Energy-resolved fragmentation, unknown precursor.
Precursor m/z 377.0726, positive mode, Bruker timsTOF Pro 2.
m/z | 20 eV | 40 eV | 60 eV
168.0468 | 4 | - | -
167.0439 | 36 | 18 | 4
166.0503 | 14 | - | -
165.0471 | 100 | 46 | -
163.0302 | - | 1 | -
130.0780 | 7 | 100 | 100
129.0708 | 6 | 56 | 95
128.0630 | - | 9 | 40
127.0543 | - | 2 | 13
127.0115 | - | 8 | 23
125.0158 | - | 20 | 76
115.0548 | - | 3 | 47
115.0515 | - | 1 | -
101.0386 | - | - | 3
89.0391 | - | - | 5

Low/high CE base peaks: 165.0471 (C10H10Cl+) / 130.0780 (C10H10+).
By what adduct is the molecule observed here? [M+H]+. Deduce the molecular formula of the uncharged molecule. C18H17ClN2O3S. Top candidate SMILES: O=S(=O)(Cc1noc2ccccc12)NC(c1ccc(Cl)cc1)C1CC1. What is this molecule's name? 1-(1,2-benzoxazol-3-yl)-N-[(4-chlorophenyl)(cyclopropyl)methyl]methanesulfonamide.
